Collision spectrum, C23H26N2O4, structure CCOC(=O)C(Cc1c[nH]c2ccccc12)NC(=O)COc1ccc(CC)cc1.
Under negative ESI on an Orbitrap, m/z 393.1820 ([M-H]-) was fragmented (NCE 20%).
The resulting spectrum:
- major, above 30% of base peak: 121.0649 [C8H9O-] 218.0807 [C12H12NO3-] 162.0912 [C10H12NO-] 264.1222 [C14H18NO4-]
- moderate, 5-30%: 96.0083 206.1171 [C12H16NO2-] 174.0910 [C11H12NO-]
- minor, below 5%: 393.1792 [C23H25N2O4-] 142.0497 [C6H8NO3-] 132.0807 [C9H10N-]
